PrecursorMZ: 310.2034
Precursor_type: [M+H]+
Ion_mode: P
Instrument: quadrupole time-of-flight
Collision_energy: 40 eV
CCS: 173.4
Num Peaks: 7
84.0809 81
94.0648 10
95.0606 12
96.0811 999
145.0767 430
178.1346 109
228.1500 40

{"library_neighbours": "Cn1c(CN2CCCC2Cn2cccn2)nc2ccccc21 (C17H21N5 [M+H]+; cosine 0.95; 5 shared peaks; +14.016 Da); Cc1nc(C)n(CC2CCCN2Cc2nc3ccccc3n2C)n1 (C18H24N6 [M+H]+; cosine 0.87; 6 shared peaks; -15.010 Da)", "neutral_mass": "309.1953", "candidate_formulas": "C18H23N5 (+2.5 ppm), C14H29ClFN3O (-7.1 ppm), C16H33Cl2N (-9.3 ppm); 15 CHNOPSFCl formulas within 10 ppm", "formula": "C18H23N5", "fragments": "228.1500 C14H18N3+; 178.1346 C10H16N3+; 145.0767 C9H9N2+; 96.0811 C6H10N+; 84.0809 C5H10N+", "groups": "tertiary amine; benzene ring; pyrrolidine; imidazole; pyrazole", "smiles": "Cc1cnn(CC2CCCN2Cc2nc3ccccc3n2C)c1"}
